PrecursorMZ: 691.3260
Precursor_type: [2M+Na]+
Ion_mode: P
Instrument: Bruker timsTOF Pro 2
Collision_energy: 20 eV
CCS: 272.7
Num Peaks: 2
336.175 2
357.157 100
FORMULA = C21H22N2O2
FRAGMENTS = 357.157 C21H22N2NaO2+
RDBE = 12
